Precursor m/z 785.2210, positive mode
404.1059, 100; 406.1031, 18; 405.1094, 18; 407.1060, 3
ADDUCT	[2M+Na]+
FORMULA	C19H24ClNO3S
PRECURSOR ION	C38H48Cl2N2NaO6S2+
INSTRUMENT	Bruker timsTOF Pro 2
COLLISION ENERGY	40 eV
CCS	278.5
